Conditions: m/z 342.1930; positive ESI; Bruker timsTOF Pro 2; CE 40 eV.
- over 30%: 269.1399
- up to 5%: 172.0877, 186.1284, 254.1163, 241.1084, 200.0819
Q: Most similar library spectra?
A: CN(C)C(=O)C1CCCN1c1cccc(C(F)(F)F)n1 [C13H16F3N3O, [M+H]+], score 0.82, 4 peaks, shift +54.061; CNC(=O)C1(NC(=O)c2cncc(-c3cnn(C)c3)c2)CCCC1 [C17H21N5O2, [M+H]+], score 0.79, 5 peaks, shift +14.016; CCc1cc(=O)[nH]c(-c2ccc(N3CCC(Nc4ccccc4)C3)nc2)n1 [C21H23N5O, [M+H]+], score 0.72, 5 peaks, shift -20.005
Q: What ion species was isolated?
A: [M+H]+
Q: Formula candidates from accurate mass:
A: C18H23N5O2 (+1.6 ppm), C16H22F3N5 (+8.8 ppm), C15H24F5N3 (-9.7 ppm); 32 CHNOPSFCl formulas within 10 ppm
Q: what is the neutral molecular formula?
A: C18H23N5O2
Q: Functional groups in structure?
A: amide; pyridine; pyrrolidine; pyrimidine
Q: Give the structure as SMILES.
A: N1(c2ccc(-c3nc(CC)cc(=O)[nH]3)cn2)CCCC1C(=O)N(C)C
